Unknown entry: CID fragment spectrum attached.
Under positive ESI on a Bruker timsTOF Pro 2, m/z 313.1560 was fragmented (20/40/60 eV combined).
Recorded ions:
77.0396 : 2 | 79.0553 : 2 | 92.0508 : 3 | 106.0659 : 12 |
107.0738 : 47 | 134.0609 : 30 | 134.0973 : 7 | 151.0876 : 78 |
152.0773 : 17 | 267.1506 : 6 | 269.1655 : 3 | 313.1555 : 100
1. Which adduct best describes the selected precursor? [M+H]+
2. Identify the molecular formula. C18H20N2O3
3. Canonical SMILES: CCC(NC(=O)Cc1ccc(C)nc1)(C(=O)O)c1ccccc1
4. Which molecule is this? 2-[2-(6-methylpyridin-3-yl)acetamido]-2-phenylbutanoic acid
